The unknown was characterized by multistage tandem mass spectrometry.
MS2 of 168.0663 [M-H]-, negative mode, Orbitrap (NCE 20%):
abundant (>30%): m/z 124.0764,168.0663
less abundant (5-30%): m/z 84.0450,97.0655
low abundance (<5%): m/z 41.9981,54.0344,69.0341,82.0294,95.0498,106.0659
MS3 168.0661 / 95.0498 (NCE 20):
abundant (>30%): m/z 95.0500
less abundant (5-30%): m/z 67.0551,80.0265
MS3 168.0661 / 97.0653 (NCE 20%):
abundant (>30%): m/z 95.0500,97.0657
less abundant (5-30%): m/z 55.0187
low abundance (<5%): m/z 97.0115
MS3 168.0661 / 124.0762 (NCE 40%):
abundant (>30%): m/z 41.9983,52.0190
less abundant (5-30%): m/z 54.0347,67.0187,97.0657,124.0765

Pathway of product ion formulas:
C8H10NO3-, minus C2H3NO2 gives C6H7O-
C8H10NO3-, minus CO2 gives C7H10NO-
- State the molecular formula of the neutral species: C8H11NO3
- Proposed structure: O=C(O)C1(C(=O)NC2CC2)CC1
- Structure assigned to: 1-(cyclopropylcarbamoyl)cyclopropane-1-carboxylic acid
